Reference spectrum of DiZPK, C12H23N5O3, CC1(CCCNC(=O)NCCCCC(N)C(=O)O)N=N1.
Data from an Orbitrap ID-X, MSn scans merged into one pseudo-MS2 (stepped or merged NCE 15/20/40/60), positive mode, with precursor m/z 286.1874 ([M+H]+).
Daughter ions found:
41.039|10.0 <C3H5+>
44.013|3.6 <CH2NO+>
56.049|38.3 <C3H6N+>
67.054|8.9 <C5H7+>
69.070|29.8 <C5H9+>
82.065|12.6 <C5H8N+>
84.044|5.8 <C4H6NO+>
84.081|100.0 <C5H10N+>
86.096|35.7 <C5H12N+>
98.060|5.7 <C5H8NO+>
100.076|14.1 <C5H10NO+>
110.060|4.7 <C6H8NO+>
112.076|10.4 <C6H10NO+>
114.103|3.7 <C5H12N3+>
127.087|59.8 <C6H11N2O+>
128.071|4.6 <C6H10NO2+>
130.086|28.7 <C6H12NO2+>
147.113|4.0 <C6H15N2O2+>
173.092|31.6 <C7H13N2O3+>
286.188|5.8 <C12H24N5O3+>
